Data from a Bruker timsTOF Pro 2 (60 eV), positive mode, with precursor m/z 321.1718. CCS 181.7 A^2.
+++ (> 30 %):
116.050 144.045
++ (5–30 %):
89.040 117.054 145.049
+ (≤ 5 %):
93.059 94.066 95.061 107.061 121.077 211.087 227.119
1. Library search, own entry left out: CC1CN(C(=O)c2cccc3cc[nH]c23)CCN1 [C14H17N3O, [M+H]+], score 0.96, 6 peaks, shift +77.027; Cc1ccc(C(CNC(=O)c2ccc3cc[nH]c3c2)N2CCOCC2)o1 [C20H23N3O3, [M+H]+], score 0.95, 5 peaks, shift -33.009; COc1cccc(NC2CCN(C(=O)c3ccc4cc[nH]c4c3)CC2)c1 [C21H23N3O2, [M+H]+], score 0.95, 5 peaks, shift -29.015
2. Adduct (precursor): [M+H]+
3. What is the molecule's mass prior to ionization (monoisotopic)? 320.1637
4. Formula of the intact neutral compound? C19H20N4O
5. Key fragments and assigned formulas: 144.045 C9H6NO+, 121.077 C7H9N2+, 116.050 C8H6N+, 93.059 C6H7N+
6. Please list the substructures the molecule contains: amide; benzene ring; pyridine; indole; piperazine
7. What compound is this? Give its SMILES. CC1CN(C(=O)c2ccc3[nH]ccc3c2)CCN1c1ccncc1
